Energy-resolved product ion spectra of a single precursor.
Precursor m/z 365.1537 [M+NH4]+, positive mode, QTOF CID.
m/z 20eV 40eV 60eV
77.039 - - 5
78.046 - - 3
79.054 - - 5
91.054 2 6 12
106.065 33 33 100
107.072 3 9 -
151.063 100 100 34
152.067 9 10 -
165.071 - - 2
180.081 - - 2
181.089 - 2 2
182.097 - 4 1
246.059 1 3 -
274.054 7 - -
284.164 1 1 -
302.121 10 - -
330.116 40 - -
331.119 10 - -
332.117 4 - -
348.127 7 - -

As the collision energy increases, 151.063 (C8H9NO2+) gives way to 106.065 (C7H8N+) as the dominant ion.
formula	C18H21NO4S
name	2-[3-(2-tert-butylbenzenesulfonamido)phenyl]acetic acid
smiles	O=S(=O)(Nc1cccc(CC(=O)O)c1)c1ccccc1C(C)(C)C
